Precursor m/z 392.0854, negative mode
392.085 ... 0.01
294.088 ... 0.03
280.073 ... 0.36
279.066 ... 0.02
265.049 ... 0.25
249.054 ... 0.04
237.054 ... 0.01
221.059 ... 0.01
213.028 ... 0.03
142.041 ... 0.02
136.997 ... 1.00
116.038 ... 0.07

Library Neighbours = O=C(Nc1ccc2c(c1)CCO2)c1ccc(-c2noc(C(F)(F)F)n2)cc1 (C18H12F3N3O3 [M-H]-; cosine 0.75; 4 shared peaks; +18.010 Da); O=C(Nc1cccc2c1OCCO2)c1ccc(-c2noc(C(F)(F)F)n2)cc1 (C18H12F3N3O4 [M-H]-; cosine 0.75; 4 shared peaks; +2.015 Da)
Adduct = [M-H]-
Formula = C18H14F3N3O4
Rdbe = 12
Smiles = COc1cc(NC(=O)c2ccc(-c3noc(C(F)(F)F)n3)cc2)cc(OC)c1
Instrument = Bruker timsTOF Pro 2
Collision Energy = 40 eV
Ccs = 205.2
